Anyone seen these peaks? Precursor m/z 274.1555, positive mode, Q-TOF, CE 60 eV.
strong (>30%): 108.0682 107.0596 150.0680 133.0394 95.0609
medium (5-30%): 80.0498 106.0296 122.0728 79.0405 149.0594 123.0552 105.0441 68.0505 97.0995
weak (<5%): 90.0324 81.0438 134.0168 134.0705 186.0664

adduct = [M+H]+
formula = C15H19N3O2
smiles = c1(NC(=O)C2CCCCCC2)ccc2[nH]c(=O)[nH]c2c1
